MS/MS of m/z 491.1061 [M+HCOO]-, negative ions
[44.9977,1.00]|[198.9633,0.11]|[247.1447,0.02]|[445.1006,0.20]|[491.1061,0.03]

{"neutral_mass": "446.1082", "formula": "C20H22N4O4S2", "smiles": "COc1cccc(CNC(=O)C2CCCN(S(=O)(=O)c3cccc4nsnc34)C2)c1", "instrument": "Orbitrap ID-X", "collision_energy": "NCE 15%"}
